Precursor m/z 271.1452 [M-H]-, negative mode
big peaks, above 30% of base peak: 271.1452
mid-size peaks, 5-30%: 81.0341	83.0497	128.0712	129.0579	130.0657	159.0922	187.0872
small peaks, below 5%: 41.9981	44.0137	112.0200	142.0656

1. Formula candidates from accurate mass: C16H20N2O2 (0.0 ppm), C11H21ClN6 (+3.1 ppm), C13H21FN2O3 (-4.2 ppm); 9 CHNOPSFCl formulas within 5 ppm
2. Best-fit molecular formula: C16H20N2O2
3. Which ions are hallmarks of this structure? 41.9981 = cyanate
4. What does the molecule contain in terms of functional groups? amide; alcohol; benzene ring; indole
5. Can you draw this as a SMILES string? O=C(NCCc1ccc2[nH]ccc2c1)C1(O)CCCC1
6. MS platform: Orbitrap ID-X
7. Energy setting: NCE 20/45/60 merged
